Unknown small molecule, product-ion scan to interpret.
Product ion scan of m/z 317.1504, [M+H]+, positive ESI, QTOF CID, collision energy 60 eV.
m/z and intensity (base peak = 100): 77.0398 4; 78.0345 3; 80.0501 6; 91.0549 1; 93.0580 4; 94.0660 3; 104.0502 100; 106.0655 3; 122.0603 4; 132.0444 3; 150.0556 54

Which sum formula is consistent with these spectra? C17H20N2O4
Which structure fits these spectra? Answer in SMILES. O=C(O)C(Cc1ccncc1)NC(=O)C12CC1COC21CCC1
